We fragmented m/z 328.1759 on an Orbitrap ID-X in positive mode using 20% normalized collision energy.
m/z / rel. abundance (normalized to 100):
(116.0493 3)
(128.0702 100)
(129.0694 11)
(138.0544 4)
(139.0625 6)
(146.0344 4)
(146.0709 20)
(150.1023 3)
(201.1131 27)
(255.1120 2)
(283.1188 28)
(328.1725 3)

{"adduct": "[M+H]+", "formula": "C17H21N5O2", "smiles": "CCNC(=O)CCC(=O)N1CC(n2cc(-c3ccccc3)nn2)C1"}
